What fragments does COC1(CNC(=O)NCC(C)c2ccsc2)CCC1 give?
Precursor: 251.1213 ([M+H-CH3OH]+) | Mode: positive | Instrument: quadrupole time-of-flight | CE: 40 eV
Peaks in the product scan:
(65.0384 : 5) "C5H5+"|(67.0545 : 21) "C5H7+"|(84.0806 : 37) "C5H10N+"|(85.0105 : 4) "C4H5S+"|(91.0544 : 3)|(97.0107 : 100) "C5H5S+"|(125.0425 : 39) "C7H9S+"
